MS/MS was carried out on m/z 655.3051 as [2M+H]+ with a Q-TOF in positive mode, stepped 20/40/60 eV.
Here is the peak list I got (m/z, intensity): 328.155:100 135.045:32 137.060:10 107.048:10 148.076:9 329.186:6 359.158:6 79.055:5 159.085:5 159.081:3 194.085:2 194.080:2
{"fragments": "328.155 C19H22NO4+; 148.076 C9H10NO+; 137.060 C8H9O2+; 135.045 C8H7O2+; 107.048 C7H7O+; 79.055 C6H7+", "formula": "C19H21NO4", "smiles": "N1(C(=O)c2ccoc2C2CC2)CC(O)CC1c1cccc(OC)c1", "name": "1-(2-cyclopropylfuran-3-carbonyl)-5-(3-methoxyphenyl)pyrrolidin-3-ol"}
